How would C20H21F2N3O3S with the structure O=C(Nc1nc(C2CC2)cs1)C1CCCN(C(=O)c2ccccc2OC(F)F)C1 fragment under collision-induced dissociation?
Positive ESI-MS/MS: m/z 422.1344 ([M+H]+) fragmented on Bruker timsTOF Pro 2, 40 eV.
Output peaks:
>30%:
171.0258
5-30%:
141.0486 [C6H9N2S+], 235.0908, 123.0245 [C7H4FO+]
<5%:
153.0486 [C7H9N2S+], 262.0951, 234.0969, 254.0992 [C13H14F2NO2+], 243.0592, 94.0656 [C6H8N+], 282.0955, 114.0717, 95.0296 [C6H4F+]
CCS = 186.4
